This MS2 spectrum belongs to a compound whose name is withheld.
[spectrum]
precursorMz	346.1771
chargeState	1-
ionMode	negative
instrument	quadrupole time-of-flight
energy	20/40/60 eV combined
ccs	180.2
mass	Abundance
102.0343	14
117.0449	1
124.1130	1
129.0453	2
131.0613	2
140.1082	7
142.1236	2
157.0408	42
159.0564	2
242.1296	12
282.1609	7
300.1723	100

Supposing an [M+HCOO]- ion, M works out to 346.1771 - 44.9982 = 301.1789 Da.
Got 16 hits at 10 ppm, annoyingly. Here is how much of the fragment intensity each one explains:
C17H23N3O2 -0.4 ppm, 100%
C15H28NO3P -5.9 ppm, 92%
C13H19N9 +8.5 ppm, 96%
Under C17H23N3O2, m/z 282.1609 reads as C17H20N3O-; under C13H19N9 it has no valid formula.
With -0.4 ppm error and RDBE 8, C17H23N3O2 fits the fragments better than the alternatives.
Can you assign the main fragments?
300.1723 C17H22N3O2-, loss of formic acid from the adduct (CH2O2)
282.1609 C17H20N3O-, loss of CH4O3
242.1296 C14H16N3O-, loss of C4H8O3
157.0408 C9H5N2O-, loss of C9H19NO3
140.1082 C8H14NO-, loss of C10H10N2O3
102.0343 C7H4N-, loss of C11H20N2O4
Likely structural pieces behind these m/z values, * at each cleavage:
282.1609 *C(CC)C1CCCCN1C(=O)CNc1ccc(C#N)cc1
242.1296 *C1CCCCN1C(=O)CNc1ccc(C#N)cc1
157.0408 *C(=O)CNc1ccc(C#N)cc1
140.1082 *N1CCCCC1C(O)CC
Matched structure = 4-({2-[2-(1-hydroxypropyl)piperidin-1-yl]-2-oxoethyl}amino)benzonitrile, C17H23N3O2, C(Nc1ccc(C#N)cc1)C(=O)N1CCCCC1C(O)CC
